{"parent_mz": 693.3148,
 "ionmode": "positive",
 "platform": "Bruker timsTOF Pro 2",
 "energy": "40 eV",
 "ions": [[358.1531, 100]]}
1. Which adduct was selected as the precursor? [2M+Na]+
2. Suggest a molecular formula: C20H21N3O2
3. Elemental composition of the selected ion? C40H42N6NaO4+
4. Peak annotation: 358.1531 C20H21N3NaO2+
